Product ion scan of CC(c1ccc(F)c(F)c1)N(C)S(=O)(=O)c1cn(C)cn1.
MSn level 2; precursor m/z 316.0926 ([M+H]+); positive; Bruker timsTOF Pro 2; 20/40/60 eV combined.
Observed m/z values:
81.045 110, 82.053 163, 83.061 131, 141.052 24, 176.049 999, 316.093 196
Ion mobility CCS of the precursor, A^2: 166.1
